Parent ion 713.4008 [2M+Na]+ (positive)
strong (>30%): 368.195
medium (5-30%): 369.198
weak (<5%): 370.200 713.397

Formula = C19H27N3O3
Instrument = Bruker timsTOF Pro 2
Collision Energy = 20 eV
Ccs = 269.5
